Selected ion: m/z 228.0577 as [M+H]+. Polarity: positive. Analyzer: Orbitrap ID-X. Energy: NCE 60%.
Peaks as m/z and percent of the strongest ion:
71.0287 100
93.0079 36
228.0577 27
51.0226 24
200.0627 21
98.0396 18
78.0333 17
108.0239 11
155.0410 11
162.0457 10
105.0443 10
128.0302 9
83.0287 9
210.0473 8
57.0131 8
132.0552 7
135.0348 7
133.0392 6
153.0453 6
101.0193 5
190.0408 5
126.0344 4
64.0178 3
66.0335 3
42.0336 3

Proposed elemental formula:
C9H7F2N3O2
Give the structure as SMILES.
Cc1cc(C(F)F)n2ncc(C(=O)O)c2n1
